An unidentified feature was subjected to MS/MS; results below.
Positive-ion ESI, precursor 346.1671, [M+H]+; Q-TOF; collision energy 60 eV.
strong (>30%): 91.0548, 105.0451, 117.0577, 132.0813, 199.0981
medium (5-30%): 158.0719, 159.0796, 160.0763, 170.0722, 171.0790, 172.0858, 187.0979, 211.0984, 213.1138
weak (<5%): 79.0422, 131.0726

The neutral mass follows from [M+H]+ as 346.1671 - 1.0073 = 345.1598 Da.
Formula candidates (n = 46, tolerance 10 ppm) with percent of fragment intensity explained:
C17H20FN5O2 -0.8 ppm, 100%
C18H24N3O2P -2.3 ppm, 100%
C20H19N5O +2.5 ppm, 100%
C19H24ClN3O -2.8 ppm, 100%
C17H23N5OS -7.3 ppm, 100%
Coverage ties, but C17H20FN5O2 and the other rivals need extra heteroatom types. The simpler C20H19N5O is right (+2.5 ppm; RDBE 14).
Consistent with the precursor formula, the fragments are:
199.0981 C11H11N4+, loss of C9H9NO
170.0722 C10H8N3+, loss of C10H12N2O
158.0719 C9H8N3+, loss of C11H12N2O
132.0813 C9H10N+, loss of C11H10N4O
117.0577 C8H7N+, loss of C12H13N4O
105.0451 C6H5N2+, loss of C14H15N3O
91.0548 C7H7+, loss of C13H13N5O; benzyl/tropylium
Fragment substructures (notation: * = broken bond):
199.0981 *CNc1cc(C)nc(-c2ccncc2)n1
170.0722 *c1cc(C)nc(-c2ccncc2)n1
158.0719 *c1cc(*)nc(-c2ccncc2)n1
91.0548 *Cc1ccccc1*
Record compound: 1-(2-{[6-methyl-2-(pyridin-4-yl)pyrimidin-4-yl]amino}ethyl)-2,3-dihydro-1H-indol-2-one [C20H19N5O] Cc1cc(NCCN2C(=O)Cc3ccccc32)nc(-c2ccncc2)n1
